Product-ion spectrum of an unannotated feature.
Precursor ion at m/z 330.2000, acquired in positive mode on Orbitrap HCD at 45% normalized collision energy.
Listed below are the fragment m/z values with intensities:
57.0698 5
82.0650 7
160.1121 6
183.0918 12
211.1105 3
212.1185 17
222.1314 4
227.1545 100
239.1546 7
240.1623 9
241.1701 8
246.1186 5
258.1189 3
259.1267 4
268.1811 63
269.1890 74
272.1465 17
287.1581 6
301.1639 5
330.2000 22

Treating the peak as [M+H]+ leaves a neutral of 330.2000 - 1.0073 = 329.1927 Da.
Exam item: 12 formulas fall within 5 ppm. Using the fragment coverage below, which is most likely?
C19H27N3S +0.5 ppm, 98%
C11H23N9O3 +1.0 ppm, 16%
C9H25F2N9S +1.7 ppm, 96%
Final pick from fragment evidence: C19H27N3S, at +0.5 ppm, RDBE 8.
My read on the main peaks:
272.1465 C17H22NS+, loss of C2H6N2
269.1890 C17H23N3+, loss of C2H5S
268.1811 C17H22N3+, loss of C2H6S
240.1623 C16H20N2+, loss of C3H8NS
227.1545 C15H19N2+, loss of C4H9NS
212.1185 C13H14N3+, loss of C6H14S
183.0918 C12H11N2+, loss of C7H17NS
Proposed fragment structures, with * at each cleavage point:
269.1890 *C1=NC2(CCNCC2)N=C1c1ccc(C(C)(C)C)cc1
268.1811 *C1=NC2(CCNCC2)N=C1c1ccc(C(C)(C)C)cc1
240.1623 *C(=NC1(*)CCNCC1)c1ccc(C(C)(C)C)cc1
212.1185 *C1=NC2(CCNCC2)N=C1c1ccc(*)cc1
Structure: CCSC1=NC2(CCNCC2)N=C1c1ccc(C(C)(C)C)cc1 (C19H27N3S).
